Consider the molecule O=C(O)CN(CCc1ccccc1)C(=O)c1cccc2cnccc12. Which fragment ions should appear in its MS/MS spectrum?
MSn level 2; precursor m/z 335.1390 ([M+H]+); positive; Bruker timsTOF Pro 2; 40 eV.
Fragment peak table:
105.0704  0.066
129.0581  1.000
158.0608  0.542
174.0557  0.694
185.0716  0.209
187.0869  0.086
291.1496  0.152
335.1387  0.165
